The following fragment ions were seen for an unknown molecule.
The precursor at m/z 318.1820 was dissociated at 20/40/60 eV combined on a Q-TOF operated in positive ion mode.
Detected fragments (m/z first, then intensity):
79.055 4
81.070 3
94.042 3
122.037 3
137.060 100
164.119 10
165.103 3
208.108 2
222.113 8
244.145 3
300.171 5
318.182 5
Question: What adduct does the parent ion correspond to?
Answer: [M+H]+
Question: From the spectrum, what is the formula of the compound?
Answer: C17H23N3O3
Question: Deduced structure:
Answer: CCc1cc(C)c(C(=O)NC2CCOC2c2cnn(CC)c2)o1
